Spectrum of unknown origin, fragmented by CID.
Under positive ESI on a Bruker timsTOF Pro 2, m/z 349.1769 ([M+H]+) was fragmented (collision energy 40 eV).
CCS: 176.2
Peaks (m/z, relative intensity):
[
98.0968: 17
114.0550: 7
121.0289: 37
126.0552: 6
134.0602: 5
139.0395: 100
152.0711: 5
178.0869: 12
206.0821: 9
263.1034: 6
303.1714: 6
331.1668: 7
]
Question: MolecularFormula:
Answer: C18H24N2O5
Question: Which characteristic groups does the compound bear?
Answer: carboxylic acid, amide, lactam, furan
Question: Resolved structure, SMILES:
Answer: Cc1oc(CN(C)C(=O)C2CC(=O)N(C3CCCC3)C2)cc1C(=O)O
